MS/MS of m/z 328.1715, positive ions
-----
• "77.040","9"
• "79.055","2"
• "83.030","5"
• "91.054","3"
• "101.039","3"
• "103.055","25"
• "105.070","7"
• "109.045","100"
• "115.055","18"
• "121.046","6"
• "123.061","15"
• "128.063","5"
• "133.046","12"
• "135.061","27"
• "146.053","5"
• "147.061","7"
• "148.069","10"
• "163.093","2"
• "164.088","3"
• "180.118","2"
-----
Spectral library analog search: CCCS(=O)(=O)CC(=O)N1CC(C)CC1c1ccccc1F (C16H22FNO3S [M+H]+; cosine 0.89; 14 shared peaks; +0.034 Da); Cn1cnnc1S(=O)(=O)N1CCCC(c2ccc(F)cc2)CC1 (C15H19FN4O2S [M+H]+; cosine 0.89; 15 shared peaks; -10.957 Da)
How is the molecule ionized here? [M+H]+
Molecular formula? C20H22FNO2
Groups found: amide; alcohol; benzene ring; piperidine; aryl fluoride
Compound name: (2S)-1-[4-(4-fluorophenyl)piperidin-1-yl]-2-hydroxy-3-phenylpropan-1-one
Annotation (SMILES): O=C(C(O)Cc1ccccc1)N1CCC(c2ccc(F)cc2)CC1
Which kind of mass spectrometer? Bruker timsTOF Pro 2
Collision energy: 60 eV
CCS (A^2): 181.4
